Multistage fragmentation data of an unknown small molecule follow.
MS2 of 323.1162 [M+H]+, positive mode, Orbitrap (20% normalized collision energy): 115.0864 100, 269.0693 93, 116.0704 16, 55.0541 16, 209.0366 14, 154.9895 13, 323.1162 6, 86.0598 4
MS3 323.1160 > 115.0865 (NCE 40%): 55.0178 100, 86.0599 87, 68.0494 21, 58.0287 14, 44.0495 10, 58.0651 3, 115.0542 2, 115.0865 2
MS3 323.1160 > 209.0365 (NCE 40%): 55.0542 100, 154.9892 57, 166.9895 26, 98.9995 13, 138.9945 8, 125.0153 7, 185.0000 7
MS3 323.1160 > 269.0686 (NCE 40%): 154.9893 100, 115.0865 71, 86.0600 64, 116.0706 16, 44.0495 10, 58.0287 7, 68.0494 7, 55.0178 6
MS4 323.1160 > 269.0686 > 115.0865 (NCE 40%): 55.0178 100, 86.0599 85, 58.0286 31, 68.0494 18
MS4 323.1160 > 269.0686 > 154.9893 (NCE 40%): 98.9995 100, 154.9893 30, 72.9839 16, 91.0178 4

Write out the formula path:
C16H20ClN2O3+ -(C11H9ClO2)-> C5H11N2O+
C16H20ClN2O3+ -(C5H10N2O)-> C11H10ClO2+
C16H20ClN2O3+ -(C4H6)-> C12H14ClN2O3+ -(C7H3ClO2)-> C5H11N2O+
C16H20ClN2O3+ -(C4H6)-> C12H14ClN2O3+ -(C5H10N2O)-> C7H4ClO2+
Assigned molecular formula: C16H19ClN2O3. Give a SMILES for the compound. CNC(=O)C1CN(C(=O)c2c(Cl)cccc2OCC2CC2)C1.
